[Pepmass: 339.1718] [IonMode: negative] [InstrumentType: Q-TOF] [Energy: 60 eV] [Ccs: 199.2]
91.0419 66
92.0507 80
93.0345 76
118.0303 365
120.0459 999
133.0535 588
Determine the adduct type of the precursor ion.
[M-H]-
Candidate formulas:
C13H24N8OS (-0.9 ppm), C20H24N2O3 (+1.1 ppm), C17H28ClF3O (+2.9 ppm), C15H30F2N2S2 (-8.1 ppm); 42 CHNOPSFCl formulas within 10 ppm
Provide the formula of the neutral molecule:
C20H24N2O3
Determine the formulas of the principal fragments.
133.0535 C8H7NO-, 120.0459 C7H6NO-, 118.0303 C7H4NO-, 93.0345 C6H5O-, 92.0507 C6H6N-
Can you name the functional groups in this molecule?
amide, methoxy, benzene ring
Best-matching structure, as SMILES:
COc1ccc(C(NC(=O)c2ccc(NC(C)=O)cc2)C(C)C)cc1
Title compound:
4-acetamido-N-[1-(4-methoxyphenyl)-2-methylpropyl]benzamide
